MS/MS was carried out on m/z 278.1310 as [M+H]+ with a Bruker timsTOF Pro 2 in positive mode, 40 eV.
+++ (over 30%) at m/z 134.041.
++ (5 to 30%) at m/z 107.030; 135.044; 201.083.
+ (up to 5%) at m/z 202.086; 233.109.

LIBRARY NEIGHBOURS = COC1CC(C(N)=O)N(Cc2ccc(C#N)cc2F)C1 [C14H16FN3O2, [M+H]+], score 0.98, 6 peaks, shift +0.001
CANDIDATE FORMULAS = C13H21ClFNO2 (-2.7 ppm), C6H18ClF2N7O (+2.8 ppm), C14H16FN3O2 (+3.9 ppm), C9H14F3N7 (-9.2 ppm); 18 CHNOPSFCl formulas within 10 ppm
FORMULA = C14H16FN3O2
FRAGMENTS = 201.083 C12H10FN2+, 134.041 C8H5FN+, 107.030 C7H4F+
GROUPS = amide; methoxy; tertiary amine; nitrile; benzene ring; pyrrolidine; aryl fluoride
SMILES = COC1CC(C(N)=O)N(Cc2ccc(F)c(C#N)c2)C1
NAME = (2S,4S)-1-[(3-cyano-4-fluorophenyl)methyl]-4-methoxypyrrolidine-2-carboxamide
